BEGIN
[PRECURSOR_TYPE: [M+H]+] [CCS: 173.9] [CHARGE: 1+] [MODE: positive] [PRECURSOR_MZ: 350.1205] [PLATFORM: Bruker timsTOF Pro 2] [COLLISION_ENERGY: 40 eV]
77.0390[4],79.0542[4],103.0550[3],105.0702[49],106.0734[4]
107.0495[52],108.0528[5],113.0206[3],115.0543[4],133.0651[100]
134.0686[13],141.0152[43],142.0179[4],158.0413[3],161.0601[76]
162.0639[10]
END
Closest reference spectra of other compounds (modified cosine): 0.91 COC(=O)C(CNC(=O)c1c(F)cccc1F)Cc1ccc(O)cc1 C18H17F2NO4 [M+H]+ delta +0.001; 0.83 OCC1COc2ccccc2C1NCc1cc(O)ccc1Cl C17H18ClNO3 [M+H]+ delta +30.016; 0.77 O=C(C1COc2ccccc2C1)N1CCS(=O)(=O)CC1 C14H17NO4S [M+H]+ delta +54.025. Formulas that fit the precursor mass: C18H17F2NO4 (+1.9 ppm), C13H27Cl2FNO2P (-2.4 ppm), C13H15F4N5O2 (-8.5 ppm), C8H21ClFN7O3S (+9.5 ppm); 83 CHNOPSFCl formulas within 10 ppm. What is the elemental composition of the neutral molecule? C18H17F2NO4. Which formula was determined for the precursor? C18H18F2NO4+. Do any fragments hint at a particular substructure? 107.0495 = hydroxybenzyl, 77.0390 = phenyl. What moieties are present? ester, amide, phenol, methoxy, benzene ring, aryl fluoride. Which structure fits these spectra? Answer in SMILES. COC(=O)C(CNC(=O)c1ccc(F)c(F)c1)Cc1ccc(O)cc1. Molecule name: methyl 3-[(3,4-difluorophenyl)formamido]-2-[(4-hydroxyphenyl)methyl]propanoate.
